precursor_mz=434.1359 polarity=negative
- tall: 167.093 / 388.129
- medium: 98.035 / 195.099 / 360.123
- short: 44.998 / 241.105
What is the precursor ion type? [M+HCOO]-. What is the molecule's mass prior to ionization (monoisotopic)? 389.1367. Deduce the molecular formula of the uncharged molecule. C17H20ClN7O2. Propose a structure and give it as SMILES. N(C(=O)N1CCN(C(=O)Cn2cnnn2)CC1)C1CCc2c(Cl)cccc21. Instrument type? Orbitrap ID-X. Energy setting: NCE 15%.
